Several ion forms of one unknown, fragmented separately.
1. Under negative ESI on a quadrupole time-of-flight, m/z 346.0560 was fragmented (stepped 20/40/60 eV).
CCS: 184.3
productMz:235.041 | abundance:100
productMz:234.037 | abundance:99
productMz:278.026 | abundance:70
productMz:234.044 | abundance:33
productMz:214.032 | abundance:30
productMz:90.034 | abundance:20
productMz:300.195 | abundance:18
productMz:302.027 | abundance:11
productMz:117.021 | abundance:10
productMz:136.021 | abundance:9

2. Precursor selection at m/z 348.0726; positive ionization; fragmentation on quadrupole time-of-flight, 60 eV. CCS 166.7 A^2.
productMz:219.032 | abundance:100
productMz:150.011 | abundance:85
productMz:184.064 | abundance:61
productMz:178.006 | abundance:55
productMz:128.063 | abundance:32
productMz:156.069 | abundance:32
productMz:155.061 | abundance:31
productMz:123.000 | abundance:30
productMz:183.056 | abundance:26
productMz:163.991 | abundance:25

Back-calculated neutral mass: 347.0633 from 346.0560 as [M-H]-, 347.0653 from 348.0726 as [M+H]+.
Predicted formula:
C14H13ClF3N3O2
Annotated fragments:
from the [M-H]- precursor, 234.044 C11H9ClN3O-
Structure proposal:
Cn1cc(C(=O)NC(CO)C(F)(F)F)c(-c2ccccc2Cl)n1
